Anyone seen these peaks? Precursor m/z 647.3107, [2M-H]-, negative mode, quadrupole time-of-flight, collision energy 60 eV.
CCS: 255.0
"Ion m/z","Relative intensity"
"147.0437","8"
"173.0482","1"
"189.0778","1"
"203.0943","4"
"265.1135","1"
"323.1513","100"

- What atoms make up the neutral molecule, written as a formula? C18H20N4O2
- Major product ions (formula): 323.1513 C18H19N4O2-; 203.0943 C10H11N4O-
- Structure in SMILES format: O=c1cc(CN2CCCOC(c3ccccc3)C2)[nH]c2ccnn12
